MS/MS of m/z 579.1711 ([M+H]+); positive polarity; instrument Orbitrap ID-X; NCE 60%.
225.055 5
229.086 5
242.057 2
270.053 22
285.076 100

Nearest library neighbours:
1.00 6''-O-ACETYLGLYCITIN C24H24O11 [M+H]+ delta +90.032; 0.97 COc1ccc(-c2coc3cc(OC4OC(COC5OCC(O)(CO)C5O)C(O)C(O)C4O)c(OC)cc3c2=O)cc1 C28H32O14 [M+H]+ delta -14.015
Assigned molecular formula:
C27H30O14
MS2 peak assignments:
285.076 C16H13O5+, 270.053 C15H10O5+, 225.055 C14H9O3+
Superclass/class:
Phenylpropanoids and polyketides > Isoflavonoids
Elucidated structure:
COc1cc2c(=O)c(-c3ccc(O)cc3)coc2cc1OC1OC(COC2OCC(O)C(O)C2O)C(O)C(O)C1O
Name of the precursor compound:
6''-O-xylosyl-glycitin
